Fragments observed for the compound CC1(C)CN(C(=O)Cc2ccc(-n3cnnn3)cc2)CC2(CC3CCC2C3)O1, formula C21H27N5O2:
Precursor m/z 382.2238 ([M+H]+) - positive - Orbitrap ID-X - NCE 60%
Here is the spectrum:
big peaks [above 30% of base peak] at m/z 131.0600	79.0538.
mid-size peaks [5-30%] at m/z 178.1589	150.1273	107.0851	95.0488	91.0538	72.0804	67.0539	55.0540.
small peaks [below 5%] at m/z 84.0804	81.0695.
